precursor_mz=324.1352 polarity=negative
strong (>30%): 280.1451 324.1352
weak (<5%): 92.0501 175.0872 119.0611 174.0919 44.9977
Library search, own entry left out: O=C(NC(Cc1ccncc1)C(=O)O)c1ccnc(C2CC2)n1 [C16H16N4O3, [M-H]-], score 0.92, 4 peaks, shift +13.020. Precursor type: [M-H]-. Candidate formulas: C10H20F5N3O3 (0.0 ppm), C18H19N3O3 (-0.5 ppm), C11H19N9OS (-2.6 ppm), C13H22F3N3OS (-3.4 ppm), C13H28ClN3S2 (+3.6 ppm); 19 CHNOPSFCl formulas within 5 ppm. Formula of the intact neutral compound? C18H19N3O3. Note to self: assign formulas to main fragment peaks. 280.1451 C17H18N3O-; 175.0872 C10H11N2O-; 119.0611 C7H7N2-; 92.0501 C6H6N-. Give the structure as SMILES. O=C(O)c1cccc(N2CCCC(C(=O)Nc3ccccc3)C2)n1. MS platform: Orbitrap ID-X. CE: NCE 20.
